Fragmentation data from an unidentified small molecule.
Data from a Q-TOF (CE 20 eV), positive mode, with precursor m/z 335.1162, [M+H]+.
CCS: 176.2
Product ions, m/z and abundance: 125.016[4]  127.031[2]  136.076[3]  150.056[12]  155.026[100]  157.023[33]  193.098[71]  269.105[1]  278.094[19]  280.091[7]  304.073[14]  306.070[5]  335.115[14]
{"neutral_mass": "334.1084", "precursor_ion": "C17H20ClN2O3+", "fragments": "304.073 C16H15ClNO3+, 278.094 C15H17ClNO2+, 193.098 C10H13N2O2+, 155.026 C8H8ClO+, 150.056 C8H8NO2+", "neutral_losses": "CH5N (methylamine) to 304.073", "diagnostic_ions": "125.016 = chlorobenzyl", "formula": "C17H19ClN2O3", "rdbe": "9", "groups": "amide; methoxy; aniline nitrogen; benzene ring; aryl chloride", "name": "3-{[(5-chloro-2-methoxyphenyl)methyl]amino}-4-methoxy-N-methylbenzamide", "smiles": "CNC(=O)c1ccc(OC)c(NCc2cc(Cl)ccc2OC)c1"}
